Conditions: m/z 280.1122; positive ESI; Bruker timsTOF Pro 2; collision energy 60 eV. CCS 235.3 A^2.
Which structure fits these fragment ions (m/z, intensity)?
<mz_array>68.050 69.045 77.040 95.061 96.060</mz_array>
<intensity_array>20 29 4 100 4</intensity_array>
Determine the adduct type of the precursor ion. [M+H]+. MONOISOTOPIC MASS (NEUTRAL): 279.1041. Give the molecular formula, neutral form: C13H17N3O2S. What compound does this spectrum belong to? 2-ethyl-N-[1-(1H-pyrazol-3-yl)ethyl]benzene-1-sulfonamide. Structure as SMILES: CCc1ccccc1S(=O)(=O)NC(C)c1cc[nH]n1.
